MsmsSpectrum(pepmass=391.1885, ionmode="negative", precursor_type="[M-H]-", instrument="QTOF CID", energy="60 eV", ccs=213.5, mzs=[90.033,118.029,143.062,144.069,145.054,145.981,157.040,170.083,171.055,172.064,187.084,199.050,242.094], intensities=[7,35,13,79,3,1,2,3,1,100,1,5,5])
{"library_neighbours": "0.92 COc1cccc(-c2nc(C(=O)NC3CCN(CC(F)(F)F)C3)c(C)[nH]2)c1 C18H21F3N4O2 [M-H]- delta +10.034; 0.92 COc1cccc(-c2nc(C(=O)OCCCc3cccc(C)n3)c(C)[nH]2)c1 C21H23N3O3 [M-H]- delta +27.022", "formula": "C21H24N6O2", "precursor_ion": "C21H23N6O2-", "fragments": "242.094 C13H12N3O2-; 144.069 C9H8N2-; 143.062 C9H7N2-", "smiles": "Cc1[nH]c(-c2cccc(OC)c2)nc1C(=O)NC1CCN(c2ncccn2)CC1"}
